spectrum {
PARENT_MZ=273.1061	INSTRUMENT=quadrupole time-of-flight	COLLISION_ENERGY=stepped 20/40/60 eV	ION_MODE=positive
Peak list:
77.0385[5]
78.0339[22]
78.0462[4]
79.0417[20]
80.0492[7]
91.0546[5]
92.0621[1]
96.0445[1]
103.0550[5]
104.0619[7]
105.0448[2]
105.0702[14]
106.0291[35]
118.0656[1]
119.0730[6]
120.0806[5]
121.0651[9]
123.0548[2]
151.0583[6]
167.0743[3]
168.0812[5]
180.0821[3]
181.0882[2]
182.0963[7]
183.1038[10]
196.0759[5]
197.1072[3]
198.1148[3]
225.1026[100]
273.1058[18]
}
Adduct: [M+H]+. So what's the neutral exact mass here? 272.0983. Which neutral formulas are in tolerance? C7H18ClFN6S (+0.7 ppm), C15H16N2OS (+1.8 ppm), C14H21ClOS (-4.9 ppm), C11H16N2O6 (-7.4 ppm), C17H14F2O (-9.0 ppm); 31 CHNOPSFCl formulas within 10 ppm. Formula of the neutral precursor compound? C15H16N2OS. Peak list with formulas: 225.1026 C14H13N2O+, 106.0291 C6H4NO+, 105.0702 C8H9+, 79.0417 C5H5N+, 78.0339 C5H4N+. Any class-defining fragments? 77.0385 = phenyl. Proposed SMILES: CSCc1cccc(CNC(=O)c2ccncc2)c1.
